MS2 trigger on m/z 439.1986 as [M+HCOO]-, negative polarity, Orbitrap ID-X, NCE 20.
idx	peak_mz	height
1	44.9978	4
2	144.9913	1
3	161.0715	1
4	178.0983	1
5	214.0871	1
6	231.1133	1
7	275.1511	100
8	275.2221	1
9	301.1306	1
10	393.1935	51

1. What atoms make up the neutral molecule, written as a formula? C22H26N4O3
2. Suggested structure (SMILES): O=C(CCNC(=O)C1CCCN1C(=O)Cc1ccccc1)NCc1cccnc1
